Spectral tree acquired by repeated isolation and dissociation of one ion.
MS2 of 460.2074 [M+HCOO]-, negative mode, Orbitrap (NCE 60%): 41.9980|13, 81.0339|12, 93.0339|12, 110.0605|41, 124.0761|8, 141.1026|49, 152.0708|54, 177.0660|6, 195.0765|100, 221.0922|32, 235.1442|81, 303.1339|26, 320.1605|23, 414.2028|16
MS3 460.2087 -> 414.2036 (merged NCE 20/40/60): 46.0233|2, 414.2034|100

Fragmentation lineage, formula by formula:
C23H30N3O7- -(CH2O2)-> C22H28N3O5-
What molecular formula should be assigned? C22H29N3O5
Write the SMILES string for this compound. COC(=O)c1c(C)[nH]c(C(=O)N2CCC(CC(=O)NCc3ccc(C)o3)CC2)c1C
